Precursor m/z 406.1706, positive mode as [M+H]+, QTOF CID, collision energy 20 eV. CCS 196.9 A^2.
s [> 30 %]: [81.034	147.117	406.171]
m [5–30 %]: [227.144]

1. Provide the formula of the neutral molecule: C22H23N5OS
2. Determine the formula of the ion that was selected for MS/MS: C22H24N5OS+
3. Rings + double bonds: 14
4. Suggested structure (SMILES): CC(C)(C)c1ccc(CSc2nnc(-c3cnccn3)n2Cc2ccco2)cc1
